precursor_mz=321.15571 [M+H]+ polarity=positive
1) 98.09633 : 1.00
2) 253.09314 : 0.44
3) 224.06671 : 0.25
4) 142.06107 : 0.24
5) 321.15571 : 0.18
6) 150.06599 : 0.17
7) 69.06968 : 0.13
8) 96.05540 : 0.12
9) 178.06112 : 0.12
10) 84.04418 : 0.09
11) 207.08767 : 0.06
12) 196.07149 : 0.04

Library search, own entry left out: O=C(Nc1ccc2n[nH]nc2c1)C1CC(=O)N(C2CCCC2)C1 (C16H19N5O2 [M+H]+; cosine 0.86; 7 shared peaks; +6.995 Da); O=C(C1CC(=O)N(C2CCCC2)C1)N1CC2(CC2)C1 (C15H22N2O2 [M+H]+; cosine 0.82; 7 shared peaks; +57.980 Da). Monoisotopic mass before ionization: 320.1485. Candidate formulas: C15H20N4O4 (-0.1 ppm), C11H24F3N2O3P (+2.4 ppm), C17H27Cl2F (+3.3 ppm), C16H21FN4S (+4.2 ppm); 17 CHNOPSFCl formulas within 5 ppm. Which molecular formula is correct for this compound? C15H20N4O4. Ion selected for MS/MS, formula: C15H21N4O4+. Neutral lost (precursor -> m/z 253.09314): C5H8. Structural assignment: N1(C2CCCC2)CC(C(=O)Nc2cnn(CC(=O)O)c2)CC1=O. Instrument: Orbitrap ID-X. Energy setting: stepped or merged NCE 20/30/60.
